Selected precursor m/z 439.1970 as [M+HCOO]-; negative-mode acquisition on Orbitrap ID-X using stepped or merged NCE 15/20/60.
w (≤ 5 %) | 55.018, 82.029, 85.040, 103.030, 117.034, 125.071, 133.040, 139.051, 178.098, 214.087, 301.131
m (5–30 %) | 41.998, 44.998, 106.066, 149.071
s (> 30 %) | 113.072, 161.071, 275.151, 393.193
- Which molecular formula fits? C22H26N4O3
- Which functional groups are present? amide, benzene ring, pyridine, pyrrolidine
- In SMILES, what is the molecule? O=C(CCNC(=O)C1CCCN1C(=O)Cc1ccccc1)NCc1cccnc1
